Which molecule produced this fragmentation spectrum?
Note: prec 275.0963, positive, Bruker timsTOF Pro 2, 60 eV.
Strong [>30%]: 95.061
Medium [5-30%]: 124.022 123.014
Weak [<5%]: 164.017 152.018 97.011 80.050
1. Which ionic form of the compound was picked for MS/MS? [M+H]+
2. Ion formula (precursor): C13H15N4OS+
3. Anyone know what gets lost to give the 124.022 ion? C7H9N3O
4. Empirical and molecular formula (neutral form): C13H14N4OS
5. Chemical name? {[2-(furan-2-yl)-1,3-thiazol-5-yl]methyl}[(1-methyl-1H-pyrazol-4-yl)methyl]amine
6. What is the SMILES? Cn1cc(CNCc2cnc(-c3ccco3)s2)cn1
